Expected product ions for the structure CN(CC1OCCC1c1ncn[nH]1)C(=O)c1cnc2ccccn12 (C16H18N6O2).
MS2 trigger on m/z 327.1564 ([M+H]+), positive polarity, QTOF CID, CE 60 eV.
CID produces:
above 30% of base peak at m/z 90.034 [C6H4N+], 117.045 [C7H5N2+], 145.041 [C8H5N2O+].
5-30% at m/z 78.034 [C5H4N+], 110.072 [C5H8N3+], 119.061 [C7H7N2+], 122.072 [C6H8N3+], 150.066 [C7H8N3O+].
below 5% at m/z 82.040 [C3H4N3+], 108.056 [C5H6N3+], 132.056 [C7H6N3+], 152.082 [C7H10N3O+].
